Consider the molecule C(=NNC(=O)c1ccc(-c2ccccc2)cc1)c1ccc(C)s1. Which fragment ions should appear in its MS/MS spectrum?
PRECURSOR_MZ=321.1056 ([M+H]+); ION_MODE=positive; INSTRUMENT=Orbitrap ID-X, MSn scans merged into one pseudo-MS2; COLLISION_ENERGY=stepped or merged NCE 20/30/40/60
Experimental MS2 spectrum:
44.9794 / 10; 53.0385 / 37; 97.0105 / 17 "C5H5S+"; 124.0214 / 60 "C6H6NS+"; 151.0542 / 5 "C12H7+"; 152.0620 / 100 "C12H8+"; 153.0698 / 51 "C12H9+"; 155.0603 / 5; 155.0853 / 6 "C12H11+"; 168.0808 / 6 "C12H10N+"; 169.0648 / 9; 180.0808 / 9 "C13H10N+"; 181.0648 / 94 "C13H9O+"; 196.0757 / 11 "C13H10NO+"; 223.0868 / 12 "C14H11N2O+"; 321.1058 / 71 "C19H17N2OS+"
